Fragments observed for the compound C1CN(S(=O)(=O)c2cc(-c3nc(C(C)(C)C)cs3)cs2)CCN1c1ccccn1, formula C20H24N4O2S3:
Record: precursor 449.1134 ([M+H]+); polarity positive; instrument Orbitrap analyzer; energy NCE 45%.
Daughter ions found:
Tall: 95.060 [C5H7N2+]
Medium: 107.060 [C6H7N2+], 121.076 [C7H9N2+], 162.103 [C9H12N3+], 449.113 [C20H25N4O2S3+]
Short: 108.068 [C6H8N2+], 119.060 [C7H7N2+], 120.068 [C7H8N2+], 133.076 [C8H9N2+]
